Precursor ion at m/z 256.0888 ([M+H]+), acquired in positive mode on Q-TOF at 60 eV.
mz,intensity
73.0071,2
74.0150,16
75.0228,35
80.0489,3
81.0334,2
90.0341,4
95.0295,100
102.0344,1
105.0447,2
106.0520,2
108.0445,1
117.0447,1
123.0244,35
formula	C14H10FN3O
smiles	O=C(Nc1ccc2cn[nH]c2c1)c1ccccc1F
